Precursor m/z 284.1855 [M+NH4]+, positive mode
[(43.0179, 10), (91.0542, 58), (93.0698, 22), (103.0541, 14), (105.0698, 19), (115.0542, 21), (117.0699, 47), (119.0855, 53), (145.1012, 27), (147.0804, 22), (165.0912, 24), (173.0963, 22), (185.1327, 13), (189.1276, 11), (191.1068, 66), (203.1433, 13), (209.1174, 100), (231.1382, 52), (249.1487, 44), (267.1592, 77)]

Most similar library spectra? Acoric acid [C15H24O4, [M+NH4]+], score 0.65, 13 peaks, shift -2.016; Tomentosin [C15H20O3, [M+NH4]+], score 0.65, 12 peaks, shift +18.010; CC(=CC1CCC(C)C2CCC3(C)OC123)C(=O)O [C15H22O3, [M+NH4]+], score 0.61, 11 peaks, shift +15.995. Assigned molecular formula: C15H22O4. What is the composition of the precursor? C15H26NO4+. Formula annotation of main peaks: 267.1592 C15H23O4+, 209.1174 C12H17O3+, 191.1068 C12H15O2+, 119.0855 C9H11+, 91.0542 C7H7+. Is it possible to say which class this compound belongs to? Organooxygen compounds / Alcohols and polyols. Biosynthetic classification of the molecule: Terpenoids > Sesquiterpenoids > Iphionane sesquiterpenoids. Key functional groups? carboxylic acid, ketone, alcohol. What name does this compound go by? Cyperanic acid. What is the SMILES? C=C(C(=O)O)C1CCC2(C)CCC(O)C2(C(C)=O)C1. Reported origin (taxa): Dittrichia viscosa. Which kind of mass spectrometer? Orbitrap ID-X, MSn scans merged into one pseudo-MS2. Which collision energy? NCE 15/20/40/60 merged.
